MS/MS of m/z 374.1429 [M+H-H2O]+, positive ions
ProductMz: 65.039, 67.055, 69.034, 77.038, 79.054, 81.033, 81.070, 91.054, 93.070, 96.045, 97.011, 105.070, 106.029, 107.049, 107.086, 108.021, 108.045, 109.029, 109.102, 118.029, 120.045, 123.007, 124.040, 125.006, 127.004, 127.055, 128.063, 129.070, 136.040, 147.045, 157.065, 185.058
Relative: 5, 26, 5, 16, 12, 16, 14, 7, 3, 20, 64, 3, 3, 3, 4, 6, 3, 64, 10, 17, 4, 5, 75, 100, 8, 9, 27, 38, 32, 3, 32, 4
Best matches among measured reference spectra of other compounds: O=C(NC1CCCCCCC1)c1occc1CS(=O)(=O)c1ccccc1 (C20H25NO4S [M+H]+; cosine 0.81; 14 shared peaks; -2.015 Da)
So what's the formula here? C20H25NO5S
Q: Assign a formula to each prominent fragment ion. 136.040 C7H6NO2+; 125.006 C6H5OS+; 124.040 C6H6NO2+; 109.029 C6H5O2+; 97.011 C5H5S+
Candidate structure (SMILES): O=C(NCC1(O)CCCCCC1)c1occc1CS(=O)(=O)c1ccccc1
MS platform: Bruker timsTOF Pro 2
CE: 60 eV
CCS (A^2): 189.7
